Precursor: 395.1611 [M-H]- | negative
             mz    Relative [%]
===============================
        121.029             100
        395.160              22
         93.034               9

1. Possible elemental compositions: C22H24N2O5 (-0.4 ppm), C19H28ClF3O3 (+1.2 ppm), C18H28F3O4P (+1.6 ppm), C21H27F2O3P (+4.5 ppm); 115 CHNOPSFCl formulas within 10 ppm
2. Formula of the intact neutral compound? C22H24N2O5
3. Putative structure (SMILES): CCOc1ccccc1N1CC(C(=O)N2CCOc3cc(O)ccc3C2)CC1=O
4. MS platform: Bruker timsTOF Pro 2
5. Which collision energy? stepped 20/40/60 eV
6. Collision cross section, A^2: 202.4
